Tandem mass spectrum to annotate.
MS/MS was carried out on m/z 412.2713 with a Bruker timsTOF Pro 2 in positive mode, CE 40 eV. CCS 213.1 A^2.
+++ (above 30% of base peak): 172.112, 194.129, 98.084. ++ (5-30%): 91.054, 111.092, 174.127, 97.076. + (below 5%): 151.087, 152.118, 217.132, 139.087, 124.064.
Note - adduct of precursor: [M+H]+
Assigned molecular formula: C23H33N5O2
Structure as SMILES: Cc1cc(CN2CCN(CC(=O)NC3CCN(Cc4ccccc4)CC3)CC2)no1
